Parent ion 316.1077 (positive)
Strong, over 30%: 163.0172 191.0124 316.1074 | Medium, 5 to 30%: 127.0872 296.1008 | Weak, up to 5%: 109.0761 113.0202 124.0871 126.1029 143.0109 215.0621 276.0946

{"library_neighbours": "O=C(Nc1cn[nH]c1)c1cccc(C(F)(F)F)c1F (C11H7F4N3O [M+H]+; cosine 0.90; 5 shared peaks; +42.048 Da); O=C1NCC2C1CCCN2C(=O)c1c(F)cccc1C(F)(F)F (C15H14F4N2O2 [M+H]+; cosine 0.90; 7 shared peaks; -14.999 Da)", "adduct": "[M+H]+", "formula": "C14H13F4N3O", "fragments": "296.1008 C14H13F3N3O+; 191.0124 C8H3F4O+; 126.1029 C6H12N3+", "neutral_losses": "FH (hydrogen fluoride) to 296.1008", "smiles": "n1c(C)c(C)c(NC(=O)c2ccc(F)cc2C(F)(F)F)n1C", "instrument": "Bruker timsTOF Pro 2", "collision_energy": "20/40/60 eV combined", "ccs": "164.2"}
